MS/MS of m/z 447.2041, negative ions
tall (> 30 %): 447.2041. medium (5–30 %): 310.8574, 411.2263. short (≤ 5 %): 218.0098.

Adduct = [M+Cl]-
Candidate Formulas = C21H42Cl2OS (+3.3 ppm), C24H32N2O4 (-3.7 ppm), C16H34ClFN6O3 (-4.4 ppm), C12H32N10O4S (+4.4 ppm), C24H38ClFS (-4.8 ppm); 34 CHNOPSFCl formulas within 5 ppm
Formula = C24H32N2O4
Precursor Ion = C24H32ClN2O4-
Class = Benzene and substituted derivatives / Benzoic acids and derivatives
Groups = carboxylic acid, urea, benzene ring
Smiles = O=C(NC1CCC(Oc2ccc(C(=O)O)cc2)CC1)NC12CC3CC(CC(C3)C1)C2
Name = trans-AUCB
Instrument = Orbitrap ID-X
Collision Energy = NCE 15
